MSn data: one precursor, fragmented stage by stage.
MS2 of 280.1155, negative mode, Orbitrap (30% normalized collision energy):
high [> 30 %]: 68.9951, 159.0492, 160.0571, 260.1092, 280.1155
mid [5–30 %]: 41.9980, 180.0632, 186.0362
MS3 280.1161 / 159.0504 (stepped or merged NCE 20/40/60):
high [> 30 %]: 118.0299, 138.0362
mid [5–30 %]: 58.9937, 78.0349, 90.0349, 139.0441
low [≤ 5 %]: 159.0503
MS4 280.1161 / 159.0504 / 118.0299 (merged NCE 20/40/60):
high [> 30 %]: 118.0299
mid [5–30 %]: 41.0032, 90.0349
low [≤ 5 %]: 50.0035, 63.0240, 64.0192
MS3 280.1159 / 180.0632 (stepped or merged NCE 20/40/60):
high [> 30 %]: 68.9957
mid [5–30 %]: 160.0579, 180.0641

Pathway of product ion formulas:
C12H17F3NO3-, minus C5H10FO2 gives C7H7F2NO-, minus F2H3 gives C7H4NO-
Precursor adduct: [M-H]-
Formula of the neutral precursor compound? C12H18F3NO3
Inferred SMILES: CC(C)(C)OC(=O)N1CCC(C(=O)C(F)(F)F)CC1
